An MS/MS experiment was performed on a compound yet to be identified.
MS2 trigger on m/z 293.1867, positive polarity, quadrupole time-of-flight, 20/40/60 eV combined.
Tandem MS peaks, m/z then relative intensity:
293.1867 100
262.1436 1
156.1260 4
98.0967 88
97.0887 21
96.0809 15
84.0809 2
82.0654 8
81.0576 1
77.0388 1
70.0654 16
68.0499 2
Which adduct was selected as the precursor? [M+H]+. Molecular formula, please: C16H24N2O3. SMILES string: CCOc1ccccc1OCC(=O)NC1CCCN(C)C1.
